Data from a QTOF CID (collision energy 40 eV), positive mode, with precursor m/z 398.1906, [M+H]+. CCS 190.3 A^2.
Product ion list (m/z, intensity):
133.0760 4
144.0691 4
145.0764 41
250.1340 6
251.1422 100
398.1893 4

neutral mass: 397.1824
precursor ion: C22H28N3O2S+
fragments: 250.1340 C16H16N3+, 145.0764 C9H9N2+, 144.0691 C9H8N2+, 133.0760 C8H9N2+
formula: C22H27N3O2S
rdbe: 11
groups: sulfone; aniline nitrogen; benzene ring; pyridine; imidazole
smiles: Cc1ccn2c(CNc3cccc(CS(=O)(=O)C4CCCCC4)c3)cnc2c1
name: 3-[(cyclohexanesulfonyl)methyl]-N-({7-methylimidazo[1,2-a]pyridin-3-yl}methyl)aniline
